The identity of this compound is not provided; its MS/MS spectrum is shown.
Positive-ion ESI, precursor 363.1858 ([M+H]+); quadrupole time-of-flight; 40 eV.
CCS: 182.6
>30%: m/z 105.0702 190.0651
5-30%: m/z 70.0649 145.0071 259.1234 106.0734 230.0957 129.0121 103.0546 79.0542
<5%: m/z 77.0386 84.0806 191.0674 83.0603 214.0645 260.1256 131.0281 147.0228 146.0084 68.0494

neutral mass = 362.1776
precursor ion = C18H27N4O2S+
fragments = 230.0957 C9H16N3O2S+, 145.0071 C4H5N2O2S+, 129.0121 C4H5N2OS+, 105.0702 C8H9+, 70.0649 C4H8N+
formula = C18H26N4O2S
rdbe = 8
smiles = CCN(C1CCN(C(C)c2ccccc2)C1)S(=O)(=O)c1cn(C)cn1
name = N-ethyl-1-methyl-N-[1-(1-phenylethyl)pyrrolidin-3-yl]-1H-imidazole-4-sulfonamide
